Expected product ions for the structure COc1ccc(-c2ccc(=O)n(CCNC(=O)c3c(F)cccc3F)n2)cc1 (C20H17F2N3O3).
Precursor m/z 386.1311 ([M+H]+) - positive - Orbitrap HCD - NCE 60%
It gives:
141.014; 100 [C7H3F2O+]
184.057; 54 [C9H8F2NO+]
229.097; 19 [C13H13N2O2+]
203.081; 11 [C11H11N2O2+]
186.078; 5 [C11H10N2O+]
214.074; 5 [C12H10N2O2+]
201.102; 3 [C12H13N2O+]
212.071; 2 [C13H10NO2+]
